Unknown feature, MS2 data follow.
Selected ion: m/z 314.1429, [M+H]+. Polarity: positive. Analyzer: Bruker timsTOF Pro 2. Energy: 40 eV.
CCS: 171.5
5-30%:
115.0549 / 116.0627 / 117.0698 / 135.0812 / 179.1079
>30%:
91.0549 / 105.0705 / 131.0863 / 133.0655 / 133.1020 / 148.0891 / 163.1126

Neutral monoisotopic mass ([M+H]+): 314.1429 - 1.0073 = 313.1356 Da
32 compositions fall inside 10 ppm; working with C15H23NO4S (+2.7 ppm; RDBE 5).
Which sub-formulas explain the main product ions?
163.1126 C11H15O+, loss of C4H9NO3S
148.0891 C10H12O+, loss of C5H12NO3S
133.1020 C10H13+, loss of C5H11NO4S
131.0863 C10H11+, loss of C5H13NO4S
117.0698 C9H9+, loss of C6H15NO4S
105.0705 C8H9+, loss of C7H15NO4S
91.0549 C7H7+, loss of C8H17NO4S; benzyl/tropylium
Our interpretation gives 4-[4-methoxy-2-methyl-5-(propan-2-yl)benzenesulfonyl]morpholine (C15H23NO4S): COc1cc(C)c(S(=O)(=O)N2CCOCC2)cc1C(C)C
